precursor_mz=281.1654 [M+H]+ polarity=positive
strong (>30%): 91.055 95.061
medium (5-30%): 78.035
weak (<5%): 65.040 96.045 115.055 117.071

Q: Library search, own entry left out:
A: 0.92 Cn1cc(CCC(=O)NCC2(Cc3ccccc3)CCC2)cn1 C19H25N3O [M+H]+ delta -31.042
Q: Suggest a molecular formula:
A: C18H20N2O
Q: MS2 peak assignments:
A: 117.071 C9H9+; 115.055 C9H7+; 95.061 C5H7N2+; 91.055 C7H7+; 78.035 C5H4N+
Q: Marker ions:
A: 91.055 = benzyl/tropylium
Q: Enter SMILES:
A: O=C(Nc1ccncc1)C1CCCC1Cc1ccccc1
Q: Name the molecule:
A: 2-benzyl-N-(pyridin-4-yl)cyclopentane-1-carboxamide
Q: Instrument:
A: Bruker timsTOF Pro 2
Q: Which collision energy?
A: 60 eV
Q: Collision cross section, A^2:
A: 167.7
